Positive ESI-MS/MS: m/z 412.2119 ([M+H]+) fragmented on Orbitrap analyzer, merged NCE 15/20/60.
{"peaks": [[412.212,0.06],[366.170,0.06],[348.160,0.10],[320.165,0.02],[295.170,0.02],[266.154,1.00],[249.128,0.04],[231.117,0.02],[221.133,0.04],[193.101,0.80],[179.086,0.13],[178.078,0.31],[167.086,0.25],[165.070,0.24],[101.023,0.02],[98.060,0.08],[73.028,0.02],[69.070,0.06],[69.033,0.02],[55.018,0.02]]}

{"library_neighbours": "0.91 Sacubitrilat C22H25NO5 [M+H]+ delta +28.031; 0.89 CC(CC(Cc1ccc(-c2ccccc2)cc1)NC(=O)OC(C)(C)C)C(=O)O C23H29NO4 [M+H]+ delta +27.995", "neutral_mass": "411.2046", "candidate_formulas": "C20H25F4N5 (0.0 ppm), C24H29NO5 (+0.1 ppm), C16H31ClFN5O4 (-0.6 ppm), C19H32F3NO3S (-2.1 ppm), C15H28F3N7OS (+4.4 ppm); 35 CHNOPSFCl formulas within 5 ppm", "formula": "C24H29NO5", "fragments": "266.154 C18H20NO+; 193.101 C15H13+; 178.078 C14H10+; 167.086 C13H11+; 165.070 C13H9+", "rdbe": "11", "class": "Benzenoids > Benzene and substituted derivatives > Biphenyls and derivatives", "smiles": "CCOC(=O)C(C)CC(Cc1ccc(-c2ccccc2)cc1)NC(=O)CCC(=O)O", "name": "Sacubitril"}
